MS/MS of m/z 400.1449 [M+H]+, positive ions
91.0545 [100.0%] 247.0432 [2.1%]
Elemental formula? C19H21N5O3S
What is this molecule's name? 4-(benzyloxy)-N-[1-(1-cyclopropyl-1H-1,2,3,4-tetrazol-5-yl)ethyl]benzene-1-sulfonamide
Elucidated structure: CC(NS(=O)(=O)c1ccc(OCc2ccccc2)cc1)c1nnnn1C1CC1
Which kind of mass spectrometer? Bruker timsTOF Pro 2
Collision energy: 40 eV
CCS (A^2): 200.0
